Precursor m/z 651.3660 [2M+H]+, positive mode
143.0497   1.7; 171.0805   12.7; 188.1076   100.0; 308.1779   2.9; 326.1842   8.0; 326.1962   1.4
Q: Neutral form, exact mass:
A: 325.1790
Q: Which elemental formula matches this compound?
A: C19H23N3O2
Q: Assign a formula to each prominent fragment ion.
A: 188.1076 C12H14NO+, 171.0805 C12H11O+
Q: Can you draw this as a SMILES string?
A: CN(Cc1cccc(=O)[nH]1)C(=O)c1ccc2c(c1)C(CN)CCC2
Q: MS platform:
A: Bruker timsTOF Pro 2
Q: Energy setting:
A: 60 eV
Q: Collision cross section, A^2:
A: 243.4
